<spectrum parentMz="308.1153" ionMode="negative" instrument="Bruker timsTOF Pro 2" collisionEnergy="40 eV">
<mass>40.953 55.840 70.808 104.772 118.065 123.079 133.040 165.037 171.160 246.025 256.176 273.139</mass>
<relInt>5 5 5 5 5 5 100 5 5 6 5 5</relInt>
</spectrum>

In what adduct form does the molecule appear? [M-H]-. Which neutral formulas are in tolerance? C16H15N5O2 (0.0 ppm), C13H16FN5O3 (-3.7 ppm), C9H20FN7S2 (+6.5 ppm), C14H14F3N5 (+7.9 ppm); 30 CHNOPSFCl formulas within 10 ppm. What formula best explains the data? C16H15N5O2. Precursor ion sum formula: C16H14N5O2-. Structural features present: amide; urea; benzene ring; pyrazole. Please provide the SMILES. NC(=O)Nc1cccc(NC(=O)Cn2ncc3ccccc32)c1. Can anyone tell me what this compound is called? N-[3-(carbamoylamino)phenyl]-2-(1H-indazol-1-yl)acetamide.
